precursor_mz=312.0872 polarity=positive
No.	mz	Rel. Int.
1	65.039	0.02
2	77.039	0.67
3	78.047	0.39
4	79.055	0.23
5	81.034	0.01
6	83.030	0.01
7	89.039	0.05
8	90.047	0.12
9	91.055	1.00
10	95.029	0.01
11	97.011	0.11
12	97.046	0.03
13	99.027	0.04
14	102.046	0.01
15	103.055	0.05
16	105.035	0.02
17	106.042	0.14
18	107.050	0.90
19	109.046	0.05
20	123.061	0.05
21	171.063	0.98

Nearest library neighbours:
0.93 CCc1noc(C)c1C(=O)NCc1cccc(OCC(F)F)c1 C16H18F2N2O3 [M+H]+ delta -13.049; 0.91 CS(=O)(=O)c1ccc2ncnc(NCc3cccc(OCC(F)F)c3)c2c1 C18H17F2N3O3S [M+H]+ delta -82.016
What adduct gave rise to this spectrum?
[M+H]+
Give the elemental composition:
C15H15F2NO2S
Anyone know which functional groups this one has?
amide, benzene ring, thiophene
Structural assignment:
O=C(Cc1cccs1)NCc1cccc(OCC(F)F)c1
Which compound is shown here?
N-{[3-(2,2-difluoroethoxy)phenyl]methyl}-2-(thiophen-2-yl)acetamide
MS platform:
Bruker timsTOF Pro 2
Collision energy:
60 eV
CCS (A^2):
171.9
